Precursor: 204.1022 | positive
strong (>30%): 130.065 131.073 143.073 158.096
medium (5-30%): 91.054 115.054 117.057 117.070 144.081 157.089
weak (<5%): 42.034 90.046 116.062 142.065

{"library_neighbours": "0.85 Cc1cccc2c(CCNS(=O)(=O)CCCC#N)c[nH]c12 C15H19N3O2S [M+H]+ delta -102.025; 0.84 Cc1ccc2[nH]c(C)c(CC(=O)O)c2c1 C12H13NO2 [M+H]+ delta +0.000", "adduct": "[M+H]+", "formula": "C12H13NO2", "smiles": "CC(C(=O)O)c1cn(C)c2ccccc12", "name": "2-(1-methyl-1H-indol-3-yl)propanoic acid", "instrument": "Orbitrap ID-X", "collision_energy": "NCE 60%"}
